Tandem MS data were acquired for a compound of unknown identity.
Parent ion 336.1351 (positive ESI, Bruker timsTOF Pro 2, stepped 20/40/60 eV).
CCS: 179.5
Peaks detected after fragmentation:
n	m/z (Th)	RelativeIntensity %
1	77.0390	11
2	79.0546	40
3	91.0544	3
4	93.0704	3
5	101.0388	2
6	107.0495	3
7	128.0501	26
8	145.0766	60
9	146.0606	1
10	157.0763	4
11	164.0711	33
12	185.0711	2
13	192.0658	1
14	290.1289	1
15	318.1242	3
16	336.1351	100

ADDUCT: [M+H]+
NEUTRAL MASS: 335.1270
PRECURSOR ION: C19H18N3O3+
FRAGMENTS: 164.0711 C9H10NO2+, 145.0766 C9H9N2+, 128.0501 C9H6N+, 79.0546 C6H7+, 77.0390 C6H5+
DIAGNOSTIC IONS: 77.0390 = phenyl
FORMULA: C19H17N3O3
RDBE: 13
GROUPS: amide, imide, benzene ring, pyridine
SMILES: n1c(NC(=O)CN2C(=O)C3CC=CCC3C2=O)ccc2ccccc12
